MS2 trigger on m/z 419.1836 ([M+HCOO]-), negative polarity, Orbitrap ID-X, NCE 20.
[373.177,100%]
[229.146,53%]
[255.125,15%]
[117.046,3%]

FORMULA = C21H22N6O
FRAGMENTS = 373.177 C21H21N6O-; 255.125 C14H15N4O-; 229.146 C13H17N4-; 117.046 C7H5N2-
NEUTRAL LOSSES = CH2O2 (formic acid from the adduct) to 373.177
CLASS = Benzene and substituted derivatives / N-phenylureas
SMILES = CN1CCC(NC(=O)Nc2ccc(C#N)cc2)CC1c1nc2ccccc2[nH]1
NAME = Glasdegib
